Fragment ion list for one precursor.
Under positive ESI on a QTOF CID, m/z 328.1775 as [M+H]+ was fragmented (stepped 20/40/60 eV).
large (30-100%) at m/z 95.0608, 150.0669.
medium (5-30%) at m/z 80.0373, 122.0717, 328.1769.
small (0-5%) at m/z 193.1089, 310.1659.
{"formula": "C17H21N5O2", "smiles": "CN(C)c1cnc(C(=O)N2CCN(c3cccc(O)c3)CC2)cn1"}
